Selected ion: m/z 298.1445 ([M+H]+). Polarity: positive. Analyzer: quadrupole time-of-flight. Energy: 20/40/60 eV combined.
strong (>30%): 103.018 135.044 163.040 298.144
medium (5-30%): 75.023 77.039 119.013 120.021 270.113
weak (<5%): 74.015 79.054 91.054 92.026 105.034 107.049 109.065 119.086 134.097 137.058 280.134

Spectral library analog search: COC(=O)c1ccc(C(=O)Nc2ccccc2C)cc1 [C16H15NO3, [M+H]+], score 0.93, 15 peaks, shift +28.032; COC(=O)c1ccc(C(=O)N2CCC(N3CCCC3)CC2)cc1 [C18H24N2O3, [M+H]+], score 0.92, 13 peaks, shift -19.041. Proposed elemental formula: C18H19NO3. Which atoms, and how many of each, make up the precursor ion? C18H20NO3+. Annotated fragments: 270.113 C16H16NO3+; 163.040 C9H7O3+; 135.044 C8H7O2+; 120.021 C7H4O2+; 119.013 C7H3O2+; 103.018 C7H3O+; 77.039 C6H5+; 75.023 C6H3+. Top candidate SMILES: CCc1cccc(C)c1NC(=O)c1ccc(C(=O)OC)cc1.
